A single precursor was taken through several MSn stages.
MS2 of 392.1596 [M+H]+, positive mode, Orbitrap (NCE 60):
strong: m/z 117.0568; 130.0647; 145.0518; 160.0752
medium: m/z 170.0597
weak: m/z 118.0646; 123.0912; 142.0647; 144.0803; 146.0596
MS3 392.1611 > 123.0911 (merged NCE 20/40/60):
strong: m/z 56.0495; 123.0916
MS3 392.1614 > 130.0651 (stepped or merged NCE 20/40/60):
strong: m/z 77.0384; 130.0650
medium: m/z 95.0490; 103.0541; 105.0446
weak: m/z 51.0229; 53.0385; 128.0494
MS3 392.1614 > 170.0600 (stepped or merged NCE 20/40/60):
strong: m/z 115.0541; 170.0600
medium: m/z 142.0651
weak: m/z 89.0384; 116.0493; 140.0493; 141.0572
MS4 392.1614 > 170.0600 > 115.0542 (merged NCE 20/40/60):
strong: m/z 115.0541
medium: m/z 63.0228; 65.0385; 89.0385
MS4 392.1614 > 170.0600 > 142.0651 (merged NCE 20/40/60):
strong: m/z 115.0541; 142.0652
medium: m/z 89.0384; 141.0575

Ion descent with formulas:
C22H22N3O4+ -(C13H14N2O4)-> C9H8N+
C22H22N3O4+ -(C11H14N2O3)-> C11H8NO+ -(C2HNO)-> C9H7+
C22H22N3O4+ -(C11H14N2O3)-> C11H8NO+ -(CO)-> C10H8N+
formula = C22H21N3O4
class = Carboxylic acids and derivatives
smiles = COc1ccc2c(ccn2CC(=O)NC(Cc2c[nH]c3ccccc23)C(=O)O)c1
